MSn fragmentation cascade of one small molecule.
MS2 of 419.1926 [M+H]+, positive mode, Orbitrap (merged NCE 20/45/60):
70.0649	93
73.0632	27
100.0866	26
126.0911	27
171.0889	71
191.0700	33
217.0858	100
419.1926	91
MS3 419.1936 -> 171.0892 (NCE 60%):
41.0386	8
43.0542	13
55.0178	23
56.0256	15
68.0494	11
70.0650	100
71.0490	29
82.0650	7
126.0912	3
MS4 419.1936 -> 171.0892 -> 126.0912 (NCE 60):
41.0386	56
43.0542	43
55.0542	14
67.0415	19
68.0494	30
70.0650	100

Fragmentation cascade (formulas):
C20H27N4O6+ -(C12H14N3O3)-> C8H13NO3+ -(CHO2)-> C7H12NO+
{"formula": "C20H26N4O6", "name": "EiM08-08824", "smiles": "CCc1cc(=O)oc2cc(OC(C)C(=O)NC(CCCN=C(N)N)C(=O)O)ccc12"}
